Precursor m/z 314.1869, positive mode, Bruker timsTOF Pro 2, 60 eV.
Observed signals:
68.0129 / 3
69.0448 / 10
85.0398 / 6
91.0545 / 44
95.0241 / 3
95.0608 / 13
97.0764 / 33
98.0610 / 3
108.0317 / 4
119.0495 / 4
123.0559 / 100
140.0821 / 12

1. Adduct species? [M+H]+
2. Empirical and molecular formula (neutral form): C18H23N3O2
3. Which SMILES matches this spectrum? C(C)(C)Cn1ncc(C(=O)NC2COc3ccccc32)c1CC
4. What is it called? N-(2,3-dihydro-1-benzofuran-3-yl)-5-ethyl-1-(2-methylpropyl)-1H-pyrazole-4-carboxamide
